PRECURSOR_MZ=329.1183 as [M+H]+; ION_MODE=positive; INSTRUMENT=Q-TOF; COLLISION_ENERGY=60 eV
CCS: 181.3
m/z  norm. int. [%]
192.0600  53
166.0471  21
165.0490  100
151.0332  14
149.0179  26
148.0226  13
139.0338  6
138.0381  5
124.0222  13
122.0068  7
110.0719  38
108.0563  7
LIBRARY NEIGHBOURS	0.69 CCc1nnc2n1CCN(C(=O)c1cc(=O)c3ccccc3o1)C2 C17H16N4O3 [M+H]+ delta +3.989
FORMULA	C15H16N6OS
PRECURSOR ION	C15H17N6OS+
SMILES	n1cc(N2CCC(Nc3ncnc4c(C)csc34)C2=O)cn1C
